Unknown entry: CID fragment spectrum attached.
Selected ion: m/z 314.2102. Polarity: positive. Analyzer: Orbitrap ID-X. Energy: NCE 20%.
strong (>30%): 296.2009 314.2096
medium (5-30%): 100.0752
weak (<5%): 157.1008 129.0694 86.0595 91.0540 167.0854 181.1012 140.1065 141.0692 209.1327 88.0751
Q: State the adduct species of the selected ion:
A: [M+H]+
Q: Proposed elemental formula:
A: C20H27NO2
Q: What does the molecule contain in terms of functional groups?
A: alcohol, tertiary amine, benzene ring, morpholine, alkyne
Q: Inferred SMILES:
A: OC(CC#CCN1CCOCC1)(c1ccccc1)C1CCCC1
